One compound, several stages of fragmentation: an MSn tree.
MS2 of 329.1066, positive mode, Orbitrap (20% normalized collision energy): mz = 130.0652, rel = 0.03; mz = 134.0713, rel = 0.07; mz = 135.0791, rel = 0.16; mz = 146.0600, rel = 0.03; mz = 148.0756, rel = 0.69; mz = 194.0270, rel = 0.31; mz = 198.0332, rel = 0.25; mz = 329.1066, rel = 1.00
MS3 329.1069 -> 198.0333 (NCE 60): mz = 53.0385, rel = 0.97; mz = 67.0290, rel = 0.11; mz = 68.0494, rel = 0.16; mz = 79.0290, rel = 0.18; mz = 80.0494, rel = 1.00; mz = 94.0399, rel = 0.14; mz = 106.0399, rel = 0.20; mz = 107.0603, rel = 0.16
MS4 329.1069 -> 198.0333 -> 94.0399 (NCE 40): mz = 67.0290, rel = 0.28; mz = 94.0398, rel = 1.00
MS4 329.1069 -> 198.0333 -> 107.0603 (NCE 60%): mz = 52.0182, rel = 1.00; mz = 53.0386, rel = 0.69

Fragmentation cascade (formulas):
C16H17N4O2S+ -(C9H9N)-> C7H8N3O2S+ -(C3H4O2S)-> C4H4N3+
C16H17N4O2S+ -(C9H9N)-> C7H8N3O2S+ -(CHNO2S)-> C6H7N2+
ADDUCT	[M+H]+
FORMULA	C16H16N4O2S
SMILES	Cn1ccc2cccc(S(=O)(=O)Nc3cnc(C4CC4)nc3)c21
